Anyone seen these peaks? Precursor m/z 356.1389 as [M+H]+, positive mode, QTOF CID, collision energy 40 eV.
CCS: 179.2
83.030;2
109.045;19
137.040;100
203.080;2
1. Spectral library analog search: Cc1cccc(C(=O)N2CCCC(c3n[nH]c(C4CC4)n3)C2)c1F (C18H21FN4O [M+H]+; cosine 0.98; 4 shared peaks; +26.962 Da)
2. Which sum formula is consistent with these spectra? C17H17F4N3O
3. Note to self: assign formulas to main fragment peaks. 137.040 C8H6FO+, 109.045 C7H6F+
4. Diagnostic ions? 109.045 = fluorobenzyl
5. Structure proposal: Cc1ccc(C(=O)N2CCCC(c3ncc(C(F)(F)F)[nH]3)C2)cc1F
